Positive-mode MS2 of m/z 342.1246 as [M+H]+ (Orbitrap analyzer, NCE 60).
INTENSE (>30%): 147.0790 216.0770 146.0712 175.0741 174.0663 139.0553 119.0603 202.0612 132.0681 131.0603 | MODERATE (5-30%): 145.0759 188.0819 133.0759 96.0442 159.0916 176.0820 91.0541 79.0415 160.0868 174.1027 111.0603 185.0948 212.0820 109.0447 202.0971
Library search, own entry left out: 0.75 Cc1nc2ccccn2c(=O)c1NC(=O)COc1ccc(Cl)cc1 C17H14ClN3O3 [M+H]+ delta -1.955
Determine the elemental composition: C18H16FN3O3
Precursor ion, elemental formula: C18H17FN3O3+
Peak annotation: 216.0770 C11H10N3O2+, 202.0612 C10H8N3O2+, 175.0741 C9H9N3O+, 174.0663 C9H8N3O+, 147.0790 C8H9N3+, 146.0712 C8H8N3+, 139.0553 C8H8FO+, 119.0603 C7H7N2+
List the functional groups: amide, benzene ring, pyridine, pyrimidine, aryl fluoride
Canonical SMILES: Cc1nc2ccccn2c(=O)c1NC(=O)C(C)Oc1ccccc1F
